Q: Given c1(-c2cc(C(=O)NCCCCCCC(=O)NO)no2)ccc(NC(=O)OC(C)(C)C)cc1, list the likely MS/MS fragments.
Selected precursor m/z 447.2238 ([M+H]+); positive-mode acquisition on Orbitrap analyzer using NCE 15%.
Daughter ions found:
+++ [over 30%]: m/z 391.1611 [C18H23N4O6+] 358.1396 [C18H20N3O5+] 187.1079 [C8H15N2O3+]
++ [5 to 30%]: m/z 447.2231 [C22H31N4O6+] 230.0563 [C11H8N3O3+] 172.0969 [C8H14NO3+] 154.0862 [C8H12NO2+] 146.1175 [C7H16NO2+] 129.0909 [C7H13O2+] 128.1069 [C7H14NO+] 111.0804 [C7H11O+] 110.0964 [C7H12N+]
+ [up to 5%]: m/z 414.2015 [C22H28N3O5+] 205.0611 [C10H9N2O3+] 164.0344 83.0854 [C6H11+]
